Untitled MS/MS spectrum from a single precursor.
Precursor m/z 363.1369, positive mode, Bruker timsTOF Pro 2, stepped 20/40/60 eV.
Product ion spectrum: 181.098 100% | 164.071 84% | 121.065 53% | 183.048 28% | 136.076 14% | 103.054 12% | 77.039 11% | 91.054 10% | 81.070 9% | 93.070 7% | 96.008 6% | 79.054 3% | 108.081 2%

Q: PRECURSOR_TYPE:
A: [M+H]+
Q: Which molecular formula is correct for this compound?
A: C18H22N2O4S
Q: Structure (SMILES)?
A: CC(NC(=O)c1coc(C2CCCC2)n1)c1ccc(S(C)(=O)=O)cc1
